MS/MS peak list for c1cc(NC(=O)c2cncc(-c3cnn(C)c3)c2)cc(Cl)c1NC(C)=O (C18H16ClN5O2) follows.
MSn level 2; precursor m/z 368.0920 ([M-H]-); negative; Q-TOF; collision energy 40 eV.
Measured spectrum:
s (> 30 %): 158.072 [C9H8N3-],167.002 [C7H4ClN2O-],173.035 [C9H5N2O2-],368.093 [C18H15ClN5O2-]. m (5–30 %): 325.074,209.012 [C9H6ClN2O2-],332.116 [C18H14N5O2-]. w (≤ 5 %): 166.006 [C8H5ClNO-],131.024 [C7H3N2O-],290.105 [C16H12N5O-].
